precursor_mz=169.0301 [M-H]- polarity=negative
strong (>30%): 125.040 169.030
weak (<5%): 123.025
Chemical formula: C8H7FO3
For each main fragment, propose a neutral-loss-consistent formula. 125.040 C7H6FO-, 123.025 C7H4FO-
Predicted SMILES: O=C(O)C(O)c1ccc(F)cc1
What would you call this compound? 4-Fluoromandelic acid
Instrument: Orbitrap ID-X
Energy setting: 15% (normalized)
